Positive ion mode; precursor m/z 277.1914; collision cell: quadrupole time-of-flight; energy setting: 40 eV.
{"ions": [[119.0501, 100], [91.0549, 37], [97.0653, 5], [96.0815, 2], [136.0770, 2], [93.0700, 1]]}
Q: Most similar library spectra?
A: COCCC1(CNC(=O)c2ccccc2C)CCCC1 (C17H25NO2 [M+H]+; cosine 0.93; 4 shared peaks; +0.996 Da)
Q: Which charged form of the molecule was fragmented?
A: [M+H]+
Q: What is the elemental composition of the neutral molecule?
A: C16H24N2O2
Q: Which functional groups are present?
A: amide; tertiary amine; benzene ring
Q: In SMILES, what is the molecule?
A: Cc1ccccc1C(=O)NCC1(N(C)C)CCOCC1
